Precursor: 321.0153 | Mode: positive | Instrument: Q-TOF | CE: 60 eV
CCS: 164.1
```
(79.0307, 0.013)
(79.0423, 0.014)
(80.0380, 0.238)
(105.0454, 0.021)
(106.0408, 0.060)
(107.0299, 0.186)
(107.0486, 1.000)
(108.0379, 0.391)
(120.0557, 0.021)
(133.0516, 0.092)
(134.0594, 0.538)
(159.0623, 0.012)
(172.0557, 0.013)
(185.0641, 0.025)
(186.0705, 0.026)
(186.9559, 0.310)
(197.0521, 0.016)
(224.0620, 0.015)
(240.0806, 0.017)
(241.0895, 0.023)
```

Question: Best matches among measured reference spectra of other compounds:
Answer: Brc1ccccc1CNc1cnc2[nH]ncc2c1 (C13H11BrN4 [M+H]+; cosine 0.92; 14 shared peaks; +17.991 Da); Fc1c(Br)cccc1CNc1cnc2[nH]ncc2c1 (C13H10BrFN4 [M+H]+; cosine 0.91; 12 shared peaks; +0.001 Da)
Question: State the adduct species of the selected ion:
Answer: [M+H]+
Question: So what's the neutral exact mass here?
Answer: 320.0073
Question: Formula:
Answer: C13H10BrFN4
Question: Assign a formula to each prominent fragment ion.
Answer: 186.9559 C7H5BrF+, 134.0594 C6H6N4+, 133.0516 C6H5N4+, 108.0379 C7H5F+, 107.0299 C7H4F+
Question: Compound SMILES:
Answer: n1cc2cc(NCc3cccc(F)c3Br)cnc2[nH]1
Question: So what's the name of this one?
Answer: N-[(2-bromo-3-fluorophenyl)methyl]-1H-pyrazolo[3,4-b]pyridin-5-amine
